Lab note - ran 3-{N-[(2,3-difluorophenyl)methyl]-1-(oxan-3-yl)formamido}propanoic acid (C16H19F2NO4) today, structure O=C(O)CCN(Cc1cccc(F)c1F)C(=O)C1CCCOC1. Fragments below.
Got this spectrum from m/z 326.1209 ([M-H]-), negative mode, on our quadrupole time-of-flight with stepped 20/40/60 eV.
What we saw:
large, above 30% of base peak: 113.021 [C6H3F2-], 149.028 [C8H4FNO-], 234.094, 254.100 [C13H14F2NO2-] | medium, 5-30%: 93.016, 120.026, 214.069 [C10H10F2NO2-], 326.121 [C16H18F2NO4-]
Collision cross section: 176.1
